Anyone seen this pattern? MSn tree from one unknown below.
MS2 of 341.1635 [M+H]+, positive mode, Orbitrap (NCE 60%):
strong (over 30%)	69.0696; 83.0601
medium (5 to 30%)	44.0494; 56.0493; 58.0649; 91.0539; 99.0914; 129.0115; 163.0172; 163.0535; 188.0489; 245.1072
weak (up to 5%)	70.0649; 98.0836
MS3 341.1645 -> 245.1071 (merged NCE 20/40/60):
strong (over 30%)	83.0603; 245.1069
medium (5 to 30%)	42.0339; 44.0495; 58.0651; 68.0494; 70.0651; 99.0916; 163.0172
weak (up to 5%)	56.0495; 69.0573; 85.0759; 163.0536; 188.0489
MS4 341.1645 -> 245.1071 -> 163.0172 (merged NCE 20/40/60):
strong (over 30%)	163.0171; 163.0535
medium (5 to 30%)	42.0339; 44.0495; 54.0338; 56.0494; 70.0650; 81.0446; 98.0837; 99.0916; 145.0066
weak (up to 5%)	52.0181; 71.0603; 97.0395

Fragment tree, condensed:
C15H25N4O3S+ -(C6H8O)-> C9H17N4O2S+
Q: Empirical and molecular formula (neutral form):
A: C15H24N4O3S
Q: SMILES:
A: Cn1cnc(S(=O)(=O)N2CCCN(C(=O)C3CCCC3)CC2)c1
